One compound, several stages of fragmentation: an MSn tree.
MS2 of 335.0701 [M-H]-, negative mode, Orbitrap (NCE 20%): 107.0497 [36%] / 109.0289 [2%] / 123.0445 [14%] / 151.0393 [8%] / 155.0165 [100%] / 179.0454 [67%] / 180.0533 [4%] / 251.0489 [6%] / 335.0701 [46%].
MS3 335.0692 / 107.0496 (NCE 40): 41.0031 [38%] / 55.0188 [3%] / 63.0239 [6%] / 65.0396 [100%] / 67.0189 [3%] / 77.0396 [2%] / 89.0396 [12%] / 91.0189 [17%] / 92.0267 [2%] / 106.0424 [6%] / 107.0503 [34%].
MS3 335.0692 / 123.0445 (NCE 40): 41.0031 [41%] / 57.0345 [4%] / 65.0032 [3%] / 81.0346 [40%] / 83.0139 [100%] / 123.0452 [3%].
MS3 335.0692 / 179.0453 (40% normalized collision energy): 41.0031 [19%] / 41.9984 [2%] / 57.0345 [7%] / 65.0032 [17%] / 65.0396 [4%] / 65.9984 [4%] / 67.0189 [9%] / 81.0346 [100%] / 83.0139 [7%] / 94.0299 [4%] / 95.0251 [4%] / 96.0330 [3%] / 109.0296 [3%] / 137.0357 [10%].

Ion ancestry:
C15H15N2O5S-, minus C8H8N2O4S gives C7H7O-
C15H15N2O5S-, minus C8H8N2O3S gives C7H7O2-
C15H15N2O5S-, minus C7H8O2S gives C8H7N2O3-
Formula	C15H16N2O5S
Smiles	CC(=O)c1c(NNS(=O)(=O)c2ccc(C)cc2)oc(C)cc1=O
Name	N'-(3-acetyl-4-hydroxy-6-methyl-2H-pyran-2-ylidene)-4-methylbenzenesulfonohydrazide
